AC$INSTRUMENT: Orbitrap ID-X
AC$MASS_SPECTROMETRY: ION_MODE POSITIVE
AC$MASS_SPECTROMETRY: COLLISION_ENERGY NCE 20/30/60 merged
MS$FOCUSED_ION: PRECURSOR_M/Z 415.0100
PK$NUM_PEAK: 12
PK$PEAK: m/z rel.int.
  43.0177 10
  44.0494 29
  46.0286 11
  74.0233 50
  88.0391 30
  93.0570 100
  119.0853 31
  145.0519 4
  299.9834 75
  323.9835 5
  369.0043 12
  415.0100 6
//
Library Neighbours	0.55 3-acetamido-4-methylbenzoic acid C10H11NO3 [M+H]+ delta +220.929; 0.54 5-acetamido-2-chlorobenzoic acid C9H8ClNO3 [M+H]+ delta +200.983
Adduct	[M+H]+
Neutral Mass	414.0027
Formula	C16H13BrF2N2O4
Neutral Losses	CH2O2 (formic acid (or H2O + CO)) to 369.0043
Smiles	NC(CC(=O)Nc1ccc(Oc2cc(F)c(F)cc2Br)cc1)C(=O)O
